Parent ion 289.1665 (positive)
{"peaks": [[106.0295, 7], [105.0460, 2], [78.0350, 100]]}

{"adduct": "[M+H]+", "candidate_formulas": "C10H23F3N4S (-1.1 ppm), C15H20N4O2 (+2.1 ppm), C13H25N2O3P (-3.7 ppm), C9H22F2N4O4 (-5.9 ppm); 15 CHNOPSFCl formulas within 10 ppm", "formula": "C15H20N4O2", "fragments": "106.0295 C6H4NO+, 78.0350 C5H4N+", "groups": "amide; pyridine", "smiles": "CC(C)(C)c1nc(C(C)(C)NC(=O)c2ccccn2)no1", "instrument": "Bruker timsTOF Pro 2", "collision_energy": "60 eV", "ccs": "169.7"}
